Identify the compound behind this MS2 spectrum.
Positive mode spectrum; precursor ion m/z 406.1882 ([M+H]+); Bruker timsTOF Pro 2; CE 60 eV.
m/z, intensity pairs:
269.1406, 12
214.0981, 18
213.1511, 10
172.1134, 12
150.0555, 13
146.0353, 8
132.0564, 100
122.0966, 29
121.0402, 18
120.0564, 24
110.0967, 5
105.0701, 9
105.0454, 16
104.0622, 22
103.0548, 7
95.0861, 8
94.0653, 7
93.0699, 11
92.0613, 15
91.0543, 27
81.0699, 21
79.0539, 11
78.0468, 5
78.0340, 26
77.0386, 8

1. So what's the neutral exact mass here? 405.1801
2. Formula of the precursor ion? C22H24N5O3+
3. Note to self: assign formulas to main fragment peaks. 132.0564 C7H6N3+; 122.0966 C8H12N+; 120.0564 C6H6N3+; 91.0543 C7H7+; 78.0340 C5H4N+
4. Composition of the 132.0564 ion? C7H6N3+
5. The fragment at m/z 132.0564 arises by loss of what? C15H18N2O3
6. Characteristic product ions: 91.0543 = benzyl/tropylium
7. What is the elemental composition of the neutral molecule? C22H23N5O3
8. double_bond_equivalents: 14
9. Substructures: tertiary amine, nitro, benzene ring, pyridine, pyrrolidine
10. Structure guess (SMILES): O=[N+]([O-])c1ccc(CCN2CC3CCCC3(c3nc(-c4cccnc4)no3)C2)cc1
